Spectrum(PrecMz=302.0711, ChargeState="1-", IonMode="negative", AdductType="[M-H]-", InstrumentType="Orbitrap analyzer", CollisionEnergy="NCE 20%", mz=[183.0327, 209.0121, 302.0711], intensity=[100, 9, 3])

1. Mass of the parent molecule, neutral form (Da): 303.0775
2. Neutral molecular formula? C15H14ClN3O2
3. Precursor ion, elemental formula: C15H13ClN3O2-
4. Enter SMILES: O=C(Cc1ccccc1Cl)NNC(=O)Nc1ccccc1
